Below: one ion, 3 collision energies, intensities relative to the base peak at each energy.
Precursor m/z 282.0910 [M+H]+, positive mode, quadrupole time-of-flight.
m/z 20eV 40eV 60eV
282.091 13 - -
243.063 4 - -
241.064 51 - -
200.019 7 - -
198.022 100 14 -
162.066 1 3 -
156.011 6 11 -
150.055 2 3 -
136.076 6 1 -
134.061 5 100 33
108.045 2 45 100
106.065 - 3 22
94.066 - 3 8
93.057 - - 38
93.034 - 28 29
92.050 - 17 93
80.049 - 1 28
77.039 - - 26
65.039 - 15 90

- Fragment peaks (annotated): 241.064 C10H13N2O3S+, 198.022 C8H8NO3S+, 156.011 C6H6NO2S+, 134.061 C8H8NO+, 106.065 C7H8N+, 92.050 C6H6N+, 77.039 C6H5+
- Molecular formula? C12H15N3O3S
- What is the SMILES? CC(=O)Nc1ccc(S(=O)(=O)NC(C)CC#N)cc1
